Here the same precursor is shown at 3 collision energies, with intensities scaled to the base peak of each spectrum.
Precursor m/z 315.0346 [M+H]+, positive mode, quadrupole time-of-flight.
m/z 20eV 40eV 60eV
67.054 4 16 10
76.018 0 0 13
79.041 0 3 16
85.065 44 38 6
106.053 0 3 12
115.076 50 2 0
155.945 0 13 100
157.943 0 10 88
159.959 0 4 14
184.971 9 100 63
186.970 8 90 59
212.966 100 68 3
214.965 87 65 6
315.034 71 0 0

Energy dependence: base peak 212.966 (C7H6BrN2O+) at low CE -> 155.945 (C5H3BrN+) at high CE.
1. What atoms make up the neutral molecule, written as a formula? C12H15BrN2O3
2. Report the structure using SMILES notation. O=C(COCC1CCCO1)Nc1ccc(Br)cn1
3. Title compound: N-(5-bromopyridin-2-yl)-2-[(oxolan-2-yl)methoxy]acetamide
